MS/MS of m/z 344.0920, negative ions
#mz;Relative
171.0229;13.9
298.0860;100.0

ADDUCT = [M+HCOO]-
CANDIDATE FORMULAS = C10H19F2N3OS2 (+0.1 ppm), C12H17N3O4S (-0.6 ppm), C11H19ClFNO5 (+0.7 ppm), C13H18FN3S2 (+3.9 ppm); 18 CHNOPSFCl formulas within 5 ppm
FORMULA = C12H17N3O4S
FRAGMENTS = 298.0860 C12H16N3O4S-, 171.0229 C6H7N2O2S-
NEUTRAL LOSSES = CH2O2 (formic acid from the adduct) to 298.0860
NAME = 3-(6-methanesulfonylpyridin-3-yl)-1-(oxan-4-yl)urea
SMILES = CS(=O)(=O)c1ccc(NC(=O)NC2CCOCC2)cn1
INSTRUMENT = Orbitrap ID-X
COLLISION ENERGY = NCE 15
